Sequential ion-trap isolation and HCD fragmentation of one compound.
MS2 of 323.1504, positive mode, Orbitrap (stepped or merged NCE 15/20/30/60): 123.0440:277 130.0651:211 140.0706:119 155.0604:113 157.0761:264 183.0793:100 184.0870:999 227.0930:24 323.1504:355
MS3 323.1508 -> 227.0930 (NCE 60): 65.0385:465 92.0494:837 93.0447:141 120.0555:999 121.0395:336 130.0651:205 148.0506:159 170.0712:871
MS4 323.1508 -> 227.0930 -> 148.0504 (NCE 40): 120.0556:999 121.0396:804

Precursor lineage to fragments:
C18H19N4O2+ -(C6H8O)-> C12H11N4O+ -(C5H5N)-> C7H6N3O+
- Which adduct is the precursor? [M+H]+
- What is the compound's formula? C18H18N4O2
- Any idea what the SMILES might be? Cc1cc(C(=O)N2CCc3[nH]cnc3C2c2cccnc2)oc1C
